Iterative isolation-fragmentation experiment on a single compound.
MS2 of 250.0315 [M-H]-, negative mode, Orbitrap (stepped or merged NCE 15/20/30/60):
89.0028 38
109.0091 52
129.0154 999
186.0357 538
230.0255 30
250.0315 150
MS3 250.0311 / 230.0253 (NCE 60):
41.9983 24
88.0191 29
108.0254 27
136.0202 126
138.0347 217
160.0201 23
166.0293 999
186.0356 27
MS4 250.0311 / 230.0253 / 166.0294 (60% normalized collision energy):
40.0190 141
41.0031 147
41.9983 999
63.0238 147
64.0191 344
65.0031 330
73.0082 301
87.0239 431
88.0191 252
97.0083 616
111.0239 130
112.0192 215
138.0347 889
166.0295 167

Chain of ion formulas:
C12H6F2NO3-, minus FH gives C12H5FNO3-, minus CHFO2 gives C11H4NO-
Question: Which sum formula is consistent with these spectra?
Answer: C12H7F2NO3
Question: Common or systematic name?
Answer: 2-(2,4-difluorophenoxy)pyridine-4-carboxylic acid
Question: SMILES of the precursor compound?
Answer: O=C(O)c1ccnc(Oc2ccc(F)cc2F)c1
